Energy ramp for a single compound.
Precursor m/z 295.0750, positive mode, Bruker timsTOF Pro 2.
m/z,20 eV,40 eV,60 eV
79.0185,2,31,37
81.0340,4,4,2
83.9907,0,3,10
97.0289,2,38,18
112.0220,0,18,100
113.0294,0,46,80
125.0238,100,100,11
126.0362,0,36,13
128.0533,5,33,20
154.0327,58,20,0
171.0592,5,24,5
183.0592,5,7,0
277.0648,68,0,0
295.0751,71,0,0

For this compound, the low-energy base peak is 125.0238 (C6H5O3+) and the high-energy base peak is 112.0220 (C5H6NS+).
Adduct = [M+H]+
Fragments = 277.0648 C13H13N2O3S+; 171.0592 C7H11N2OS+; 154.0327 C7H8NOS+; 128.0533 C6H10NS+; 126.0362 C6H8NS+; 125.0238 C6H5O3+; 113.0294 C5H7NS+; 112.0220 C5H6NS+
Formula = C13H14N2O4S
Smiles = CC(C)c1ncc(C(=O)NCc2ccc(C(=O)O)o2)s1
